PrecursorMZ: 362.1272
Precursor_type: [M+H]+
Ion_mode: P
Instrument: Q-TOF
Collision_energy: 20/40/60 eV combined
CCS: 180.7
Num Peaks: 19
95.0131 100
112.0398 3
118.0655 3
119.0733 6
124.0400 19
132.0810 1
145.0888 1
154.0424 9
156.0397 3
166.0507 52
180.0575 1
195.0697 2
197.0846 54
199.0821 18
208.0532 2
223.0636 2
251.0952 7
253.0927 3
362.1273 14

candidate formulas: C18H20ClN3O3 (+1.7 ppm), C11H17ClFN9O2 (+5.9 ppm), C15H21ClF5NO (-9.0 ppm); 88 CHNOPSFCl formulas within 10 ppm
formula: C18H20ClN3O3
name: N-{3-[4-(4-chlorophenyl)piperazin-1-yl]-3-oxopropyl}furan-3-carboxamide
smiles: O=C(NCCC(=O)N1CCN(c2ccc(Cl)cc2)CC1)c1ccoc1
